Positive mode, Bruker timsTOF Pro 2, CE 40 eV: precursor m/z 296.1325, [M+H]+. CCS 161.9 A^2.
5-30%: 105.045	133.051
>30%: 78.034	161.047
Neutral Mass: 295.1245
Precursor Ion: C13H16F2N5O+
Fragments: 161.047 C7H5N4O+, 133.051 C6H5N4+, 78.034 C5H4N+
Formula: C13H15F2N5O
Rdbe: 8
Smiles: c12nnn(C)c1nccc2C(=O)N1CCCCC1C(F)F
